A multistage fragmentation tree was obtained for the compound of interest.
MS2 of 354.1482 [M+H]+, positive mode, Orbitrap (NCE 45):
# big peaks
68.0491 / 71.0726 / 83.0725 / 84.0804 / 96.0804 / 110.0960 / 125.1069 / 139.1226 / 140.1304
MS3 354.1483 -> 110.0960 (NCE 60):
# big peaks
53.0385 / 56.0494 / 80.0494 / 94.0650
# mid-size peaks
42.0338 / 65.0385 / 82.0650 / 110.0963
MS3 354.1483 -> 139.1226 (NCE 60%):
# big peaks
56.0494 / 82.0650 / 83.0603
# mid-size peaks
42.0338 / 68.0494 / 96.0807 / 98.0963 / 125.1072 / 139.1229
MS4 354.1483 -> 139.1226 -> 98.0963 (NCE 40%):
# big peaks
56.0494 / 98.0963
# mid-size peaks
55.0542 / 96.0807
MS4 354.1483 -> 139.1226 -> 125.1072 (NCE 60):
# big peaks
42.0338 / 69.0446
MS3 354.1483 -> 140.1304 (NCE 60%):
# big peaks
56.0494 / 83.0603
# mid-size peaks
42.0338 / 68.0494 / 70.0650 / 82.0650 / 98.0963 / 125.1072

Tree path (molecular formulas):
C16H24N3O4S+ -(C9H12N2O4S)-> C7H12N+
C16H24N3O4S+ -(C8H9NO4S)-> C8H15N2+ -(C2H3N)-> C6H12N+
C16H24N3O4S+ -(C8H9NO4S)-> C8H15N2+ -(CH2)-> C7H13N2+
C16H24N3O4S+ -(C8H8NO4S)-> C8H16N2+
FORMULA: C16H23N3O4S
SMILES: Cc1cc([N+](=O)[O-])c(C)c(S(=O)(=O)N(C)C2CN3CCC2CC3)c1
NAME: N-{1-azabicyclo[2.2.2]octan-3-yl}-N,2,5-trimethyl-3-nitrobenzene-1-sulfonamide
